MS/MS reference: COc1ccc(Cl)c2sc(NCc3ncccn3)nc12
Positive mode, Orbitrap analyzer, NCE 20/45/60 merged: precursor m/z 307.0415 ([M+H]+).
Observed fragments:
mass=108.0552, height=10 [C5H6N3+]
mass=184.9931, height=22 [C7H6ClN2S+]
mass=185.9771, height=14 [C7H5ClNOS+]
mass=187.9927, height=11
mass=212.9881, height=15 [C8H6ClN2OS+]
mass=274.9910, height=9 [C12H6ClN3OS+]
mass=292.0177, height=9 [C12H9ClN4OS+]
mass=307.0414, height=100 [C13H12ClN4OS+]
